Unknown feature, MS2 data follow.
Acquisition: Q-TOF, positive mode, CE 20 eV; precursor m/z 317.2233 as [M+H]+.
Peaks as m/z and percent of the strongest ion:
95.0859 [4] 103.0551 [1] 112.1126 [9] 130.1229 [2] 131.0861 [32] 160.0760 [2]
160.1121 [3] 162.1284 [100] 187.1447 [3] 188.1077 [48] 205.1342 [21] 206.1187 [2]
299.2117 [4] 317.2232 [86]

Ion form [M+H]+; neutral M computed as 317.2233 - 1.0073 = 316.2160.
Candidates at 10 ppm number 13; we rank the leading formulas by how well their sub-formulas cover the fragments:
C19H28N2O2 +3.0 ppm, 99%
C9H26F2N8O2 +4.3 ppm, 68%
C12H25FN8O +7.9 ppm, 52%
The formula C19H28N2O2 best accounts for the observed fragments, at +3.0 ppm and RDBE 7.
So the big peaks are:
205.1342 C12H17N2O+, loss of C7H12O
188.1077 C12H14NO+, loss of C7H15NO
162.1284 C11H16N+, loss of C8H13NO2
131.0861 C10H11+, loss of C9H18N2O2
112.1126 C7H14N+, loss of C12H15NO2
Each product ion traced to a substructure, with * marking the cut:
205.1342 *NC(=O)N(C)CC1(c2ccccc2)CC1
188.1077 *C(=O)N(C)CC1(c2ccccc2)CC1
162.1284 *N(C)CC1(c2ccccc2)CC1
131.0861 *CC1(c2ccccc2)CC1
The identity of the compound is CN(CC1(c2ccccc2)CC1)C(=O)NC1CCCC1CCO, formula C19H28N2O2.
